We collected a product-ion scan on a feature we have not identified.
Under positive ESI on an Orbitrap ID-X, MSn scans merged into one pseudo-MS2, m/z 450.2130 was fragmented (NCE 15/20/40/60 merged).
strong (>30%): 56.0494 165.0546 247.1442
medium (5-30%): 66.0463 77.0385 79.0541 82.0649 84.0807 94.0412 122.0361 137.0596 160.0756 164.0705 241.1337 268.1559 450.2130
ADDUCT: [M+H]+
FORMULA: C24H27N5O4
RDBE: 14
SMILES: COc1ccc(C(=O)NC2CCN(C(=O)c3cn(-c4ccccc4C)nn3)CC2)cc1OC
